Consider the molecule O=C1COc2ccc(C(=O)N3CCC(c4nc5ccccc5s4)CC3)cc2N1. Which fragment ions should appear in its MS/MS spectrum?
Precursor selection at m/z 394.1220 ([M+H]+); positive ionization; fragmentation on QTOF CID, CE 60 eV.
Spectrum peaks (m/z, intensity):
65.039=2 | 77.039=5 | 78.034=9 | 92.050=21 | 93.034=3 | 105.034=9 | 106.029=38 | 120.045=10 | 146.024=5 | 148.040=90 | 176.034=100.
Ion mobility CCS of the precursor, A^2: 194.3
